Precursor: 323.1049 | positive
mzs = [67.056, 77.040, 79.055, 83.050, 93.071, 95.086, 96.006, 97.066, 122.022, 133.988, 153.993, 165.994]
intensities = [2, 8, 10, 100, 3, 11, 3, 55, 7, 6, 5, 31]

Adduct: [M+H]+
Neutral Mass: 322.0963
Formula: C13H17F3N2O2S
Precursor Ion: C13H18F3N2O2S+
Smiles: CC(C(=O)NCc1nc(C(F)(F)F)cs1)C1CCOCC1
Instrument: Bruker timsTOF Pro 2
Collision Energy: 60 eV
